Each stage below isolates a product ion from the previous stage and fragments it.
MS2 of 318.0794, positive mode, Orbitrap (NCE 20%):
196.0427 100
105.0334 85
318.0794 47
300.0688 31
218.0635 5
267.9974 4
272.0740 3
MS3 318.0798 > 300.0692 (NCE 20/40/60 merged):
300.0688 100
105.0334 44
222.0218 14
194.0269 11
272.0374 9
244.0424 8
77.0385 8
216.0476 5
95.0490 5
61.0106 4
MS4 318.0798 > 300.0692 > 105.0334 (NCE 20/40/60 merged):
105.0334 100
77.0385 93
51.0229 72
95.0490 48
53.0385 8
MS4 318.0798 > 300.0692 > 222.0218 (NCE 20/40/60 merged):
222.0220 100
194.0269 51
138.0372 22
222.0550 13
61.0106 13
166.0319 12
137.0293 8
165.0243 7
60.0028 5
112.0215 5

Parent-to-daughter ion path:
C16H16NO4S+ -(H2O)-> C16H14NO3S+ -(C9H9NO2S)-> C7H5O+
C16H16NO4S+ -(H2O)-> C16H14NO3S+ -(C6H6)-> C10H8NO3S+
1. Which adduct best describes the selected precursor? [M+H]+
2. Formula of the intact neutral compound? C16H15NO4S
3. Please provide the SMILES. O=C(O)CC1CC(C(=O)c2ccccc2)=C2SCCN2C1=O
